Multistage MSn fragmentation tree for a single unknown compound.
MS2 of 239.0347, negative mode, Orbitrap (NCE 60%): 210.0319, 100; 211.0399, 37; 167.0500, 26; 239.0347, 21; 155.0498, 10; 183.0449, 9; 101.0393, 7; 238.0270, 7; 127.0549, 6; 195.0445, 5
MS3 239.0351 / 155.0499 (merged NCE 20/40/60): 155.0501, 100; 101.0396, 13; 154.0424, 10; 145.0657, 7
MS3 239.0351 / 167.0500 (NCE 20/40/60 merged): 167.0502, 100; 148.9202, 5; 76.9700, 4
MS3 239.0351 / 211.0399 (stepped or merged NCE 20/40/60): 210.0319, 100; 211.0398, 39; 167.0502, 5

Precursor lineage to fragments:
C14H7O4-, minus C2O3 gives C12H7O-
C14H7O4-, minus CO gives C13H7O3-
Q: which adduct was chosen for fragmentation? [M-H]-. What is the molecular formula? C14H8O4. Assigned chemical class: Anthracenes / Anthraquinones. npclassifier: Polyketides; Polycyclic aromatic polyketides; Anthraquinones and anthrones. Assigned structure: O=C1c2ccccc2C(=O)c2c1ccc(O)c2O. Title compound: Alizarin. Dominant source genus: Rubia.
